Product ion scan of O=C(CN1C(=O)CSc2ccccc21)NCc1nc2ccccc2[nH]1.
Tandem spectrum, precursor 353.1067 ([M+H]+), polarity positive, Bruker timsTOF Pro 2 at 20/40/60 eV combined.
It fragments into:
104.0499 , 3 <C7H6N+>;
106.0659 , 2 <C7H8N+>;
109.0112 , 8 <C6H5S+>;
117.0578 , 38 <C8H7N+>;
131.0608 , 28 <C8H7N2+>;
148.0875 , 20 <C8H10N3+>;
150.0378 , 100 <C8H8NS+>;
178.0326 , 26 <C9H8NOS+>;
206.0275 , 21 <C10H8NO2S+>;
353.1074 , 47 <C18H17N4O2S+>
CCS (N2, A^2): 181.9
